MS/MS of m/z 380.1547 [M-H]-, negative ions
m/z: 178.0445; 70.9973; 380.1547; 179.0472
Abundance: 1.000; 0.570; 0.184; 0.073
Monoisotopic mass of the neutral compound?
381.1623
Which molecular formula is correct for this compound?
C20H23N5OS
Formula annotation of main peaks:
178.0445 C8H8N3S-
Enter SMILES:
Cc1nc(-c2cnn(C)c2)sc1C(=O)NCCN1c2ccccc2CC1C
Instrument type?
Bruker timsTOF Pro 2
CE:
stepped 20/40/60 eV
CCS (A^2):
204.1
